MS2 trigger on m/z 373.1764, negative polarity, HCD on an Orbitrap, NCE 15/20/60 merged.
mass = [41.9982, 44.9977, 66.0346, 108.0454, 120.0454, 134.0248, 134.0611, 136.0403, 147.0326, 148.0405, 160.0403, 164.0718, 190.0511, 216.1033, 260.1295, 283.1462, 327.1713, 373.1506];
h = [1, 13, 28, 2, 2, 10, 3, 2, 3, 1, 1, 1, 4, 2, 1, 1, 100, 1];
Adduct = [M+HCOO]-
Formula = C19H24N2O3
Smiles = CC(C)CC(C(=O)Nc1ccc2c(c1)OCCCO2)n1cccc1
